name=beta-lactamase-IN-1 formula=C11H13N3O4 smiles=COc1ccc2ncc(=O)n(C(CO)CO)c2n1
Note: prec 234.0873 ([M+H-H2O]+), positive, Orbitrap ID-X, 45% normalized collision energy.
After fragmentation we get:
(173.059, 56%)
(176.082, 56%) <C9H10N3O+>
(178.062, 100%) <C8H8N3O2+>
(188.082, 53%) <C10H10N3O+>
